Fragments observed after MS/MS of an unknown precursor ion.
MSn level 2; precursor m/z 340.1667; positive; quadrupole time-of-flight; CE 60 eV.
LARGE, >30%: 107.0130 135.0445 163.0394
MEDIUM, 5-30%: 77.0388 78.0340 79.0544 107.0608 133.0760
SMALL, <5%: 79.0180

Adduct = [M+H]+
Formula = C19H21N3O3
Smiles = c1(C(=O)NC2CCN(c3ccccn3)CC2)ccc2c(c1)OCCO2
